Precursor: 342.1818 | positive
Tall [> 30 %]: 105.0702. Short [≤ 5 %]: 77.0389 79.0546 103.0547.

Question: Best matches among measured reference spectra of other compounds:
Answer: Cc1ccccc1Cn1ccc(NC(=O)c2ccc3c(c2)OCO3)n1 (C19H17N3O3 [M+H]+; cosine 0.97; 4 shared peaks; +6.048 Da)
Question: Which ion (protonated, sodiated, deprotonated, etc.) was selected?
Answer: [M+H]+
Question: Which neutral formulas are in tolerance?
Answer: C12H29ClN5O2P (-0.6 ppm), C16H24FN3O4 (-1.6 ppm), C19H23N3O3 (+1.7 ppm); 40 CHNOPSFCl formulas within 10 ppm
Question: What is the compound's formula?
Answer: C19H23N3O3
Question: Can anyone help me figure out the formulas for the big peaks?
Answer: 105.0702 C8H9+
Question: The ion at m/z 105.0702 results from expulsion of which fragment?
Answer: C11H15N3O3
Question: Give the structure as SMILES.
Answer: Cc1ccc(Cn2cccc(NC(=O)NC3CCOC3C)c2=O)cc1
Question: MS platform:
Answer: Bruker timsTOF Pro 2
Question: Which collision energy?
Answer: 40 eV
Question: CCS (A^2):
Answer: 185.3
